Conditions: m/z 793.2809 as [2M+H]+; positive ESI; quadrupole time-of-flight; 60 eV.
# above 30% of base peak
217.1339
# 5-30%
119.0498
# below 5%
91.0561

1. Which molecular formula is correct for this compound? C21H21ClN4O2
2. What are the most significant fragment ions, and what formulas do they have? 217.1339 C13H17N2O+, 119.0498 C8H7O+, 91.0561 C7H7+
3. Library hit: 1-{[5-(2-chlorophenyl)-1,3,4-oxadiazol-2-yl]methyl}-4-(4-methylbenzoyl)piperazine
4. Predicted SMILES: Cc1ccc(C(=O)N2CCN(Cc3nnc(-c4ccccc4Cl)o3)CC2)cc1
